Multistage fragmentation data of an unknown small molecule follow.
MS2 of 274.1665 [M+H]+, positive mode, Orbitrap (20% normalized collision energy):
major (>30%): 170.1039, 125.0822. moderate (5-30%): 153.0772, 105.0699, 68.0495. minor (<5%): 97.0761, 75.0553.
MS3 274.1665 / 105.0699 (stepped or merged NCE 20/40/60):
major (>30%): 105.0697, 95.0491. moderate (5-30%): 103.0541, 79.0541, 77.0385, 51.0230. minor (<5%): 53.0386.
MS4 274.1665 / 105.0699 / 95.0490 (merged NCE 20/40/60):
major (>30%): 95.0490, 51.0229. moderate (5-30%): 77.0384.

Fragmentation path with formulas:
C14H20N5O+, minus C6H11N5O gives C8H9+
Question: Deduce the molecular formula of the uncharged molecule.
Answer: C14H19N5O
Question: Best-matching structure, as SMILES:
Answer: CC(c1ccccc1)N(CC(N)=O)Cc1cn(C)nn1
Question: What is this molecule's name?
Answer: 2-{[(1-methyl-1H-1,2,3-triazol-4-yl)methyl][(1R)-1-phenylethyl]amino}acetamide
